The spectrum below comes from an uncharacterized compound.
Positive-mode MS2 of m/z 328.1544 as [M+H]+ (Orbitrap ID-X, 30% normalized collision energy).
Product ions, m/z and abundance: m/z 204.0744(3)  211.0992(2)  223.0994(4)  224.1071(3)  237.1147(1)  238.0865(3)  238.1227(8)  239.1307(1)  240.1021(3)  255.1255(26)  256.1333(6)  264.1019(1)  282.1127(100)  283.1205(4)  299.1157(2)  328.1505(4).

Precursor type [M+H]+; M(neutral) = 328.1544 - 1.0073 = 327.1471 Da.
At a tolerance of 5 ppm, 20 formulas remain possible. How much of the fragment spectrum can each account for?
C19H21NO4 +0.2 ppm, 98%
C9H19F2N7O4 +1.4 ppm, 96%
C13H22N5O3P +3.4 ppm, 97%
C12H18FN7O3 +4.9 ppm, 97%
The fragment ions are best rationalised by C19H21NO4 (delta +0.2 ppm, RDBE 10).
Formulas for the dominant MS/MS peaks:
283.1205 C17H17NO3+, loss of C2H5O
282.1127 C17H16NO3+, loss of ethanol (C2H6O)
256.1333 C16H18NO2+, loss of C3H4O2
255.1255 C16H17NO2+, loss of C3H5O2
238.1227 C16H16NO+, loss of C3H6O3
238.0865 C15H12NO2+, loss of C4H10O2
224.1071 C15H14NO+, loss of C4H8O3
223.0994 C15H13NO+, loss of C4H9O3
Product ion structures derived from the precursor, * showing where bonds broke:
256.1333 *c1c(C)n(CCO)c2c1cc(OC)c1ccccc12
255.1255 *c1c(C)n(CCO)c2c1cc(OC)c1ccccc12
238.1227 *CCn1c(C)c(*)c2cc(OC)c3ccccc3c21
Spectrum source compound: c1(C(=O)OCC)c(C)n(CCO)c2c1cc(OC)c1ccccc12, C19H21NO4.
